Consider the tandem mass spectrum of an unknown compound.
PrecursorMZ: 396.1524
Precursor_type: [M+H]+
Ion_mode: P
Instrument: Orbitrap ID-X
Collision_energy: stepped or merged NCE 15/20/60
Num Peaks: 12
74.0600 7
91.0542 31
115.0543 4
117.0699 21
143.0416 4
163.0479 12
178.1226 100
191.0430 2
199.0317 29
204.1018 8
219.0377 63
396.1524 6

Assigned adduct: [M+H]+. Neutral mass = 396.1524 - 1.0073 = 395.1451 Da.
Elemental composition C19H20F3N3O3 (-1.4 ppm, RDBE 10), picked from 68 formulas within 5 ppm.
Consistent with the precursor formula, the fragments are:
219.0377 C8H6F3N2O2+, loss of C11H15NO
204.1018 C12H14NO2+, loss of C7H7F3N2O
199.0317 C8H5F2N2O2+, loss of C11H16FNO
178.1226 C11H16NO+, loss of C8H5F3N2O2
163.0479 C6H6F3N2+, loss of C13H15NO3
117.0699 C9H9+, loss of C10H12F3N3O3
91.0542 C7H7+, loss of C12H14F3N3O3; benzyl/tropylium
All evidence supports C19H20F3N3O3 with the connectivity O=C(Nc1cccn(CC(F)(F)F)c1=O)N1CCOC(Cc2ccccc2)C1.
